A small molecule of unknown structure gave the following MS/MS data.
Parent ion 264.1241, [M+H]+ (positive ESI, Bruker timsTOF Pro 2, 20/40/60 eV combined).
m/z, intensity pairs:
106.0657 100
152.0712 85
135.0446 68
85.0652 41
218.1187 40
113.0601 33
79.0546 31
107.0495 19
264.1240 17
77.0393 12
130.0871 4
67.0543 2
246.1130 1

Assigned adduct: [M+H]+. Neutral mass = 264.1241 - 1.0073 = 263.1168 Da.
16 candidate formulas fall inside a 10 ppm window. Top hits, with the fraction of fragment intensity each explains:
C14H17NO4 +4.0 ppm, 100%
C9H15F2N5O2 -9.7 ppm, 84%
C7H14FN7O3 +9.9 ppm, 91%
m/z 218.1187 is explained by C14H17NO4 as C13H16NO2+; no subformula of C7H14FN7O3 matches it.
Preferred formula C14H17NO4 -- +4.0 ppm, RDBE 7, strongest fragment support.
Proposed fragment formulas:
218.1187 C13H16NO2+, loss of formic acid (or H2O + CO) (CH2O2)
152.0712 C8H10NO2+, loss of C6H8O2
135.0446 C8H7O2+, loss of C6H11NO2
106.0657 C7H8N+, loss of C7H10O4
85.0652 C5H9O+, loss of C9H9NO3
Explained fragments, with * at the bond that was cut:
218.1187 *C(NC(=O)C1CCCOC1)c1ccccc1
152.0712 *NC(C(=O)O)c1ccccc1
135.0446 *C(C(=O)O)c1ccccc1
106.0657 *NC(*)c1ccccc1
Conclusion: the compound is O=C(NC(C(=O)O)c1ccccc1)C1CCCOC1, formula C14H17NO4.
